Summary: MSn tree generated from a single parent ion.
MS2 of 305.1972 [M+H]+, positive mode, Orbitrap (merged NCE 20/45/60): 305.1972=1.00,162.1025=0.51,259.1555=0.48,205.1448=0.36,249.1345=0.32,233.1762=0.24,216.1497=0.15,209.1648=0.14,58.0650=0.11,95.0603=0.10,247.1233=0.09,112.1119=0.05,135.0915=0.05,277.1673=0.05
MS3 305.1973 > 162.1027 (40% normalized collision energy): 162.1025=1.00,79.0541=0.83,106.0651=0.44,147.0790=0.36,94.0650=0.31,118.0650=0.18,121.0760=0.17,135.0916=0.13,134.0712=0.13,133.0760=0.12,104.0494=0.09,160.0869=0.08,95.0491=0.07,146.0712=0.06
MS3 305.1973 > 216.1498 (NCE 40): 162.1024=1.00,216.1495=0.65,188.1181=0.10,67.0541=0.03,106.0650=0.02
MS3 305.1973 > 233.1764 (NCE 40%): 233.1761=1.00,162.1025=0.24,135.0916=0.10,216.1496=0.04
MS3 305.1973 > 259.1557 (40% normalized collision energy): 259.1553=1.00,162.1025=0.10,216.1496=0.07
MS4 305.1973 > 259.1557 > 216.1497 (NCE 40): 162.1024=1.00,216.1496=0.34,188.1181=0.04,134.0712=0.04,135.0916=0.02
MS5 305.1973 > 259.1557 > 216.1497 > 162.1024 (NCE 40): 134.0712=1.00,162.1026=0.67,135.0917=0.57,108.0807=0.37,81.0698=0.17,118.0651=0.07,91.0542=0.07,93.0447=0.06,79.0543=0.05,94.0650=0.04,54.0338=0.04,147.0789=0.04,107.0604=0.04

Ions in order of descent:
C16H25N4O2+ -(C7H13NO2)-> C9H12N3+
C16H25N4O2+ -(C3H7NO2)-> C13H18N3+
C16H25N4O2+ -(C3H4O2)-> C13H21N4+
C16H25N4O2+ -(C2H6O)-> C14H19N4O+ -(CHNO)-> C13H18N3+ -(C4H6)-> C9H12N3+
FORMULA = C16H24N4O2
SMILES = CCOC(=O)NC1CCN(c2ncnc3c2CCCC3)CC1
